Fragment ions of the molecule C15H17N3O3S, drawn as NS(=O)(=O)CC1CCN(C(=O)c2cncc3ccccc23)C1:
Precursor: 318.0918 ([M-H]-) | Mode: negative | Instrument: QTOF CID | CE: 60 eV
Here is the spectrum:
intense (> 30 %)	78.973, 79.981
moderate (5–30 %)	61.970, 63.962, 64.970, 93.997, 101.039
faint (≤ 5 %)	91.981
CCS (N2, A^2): 175.0
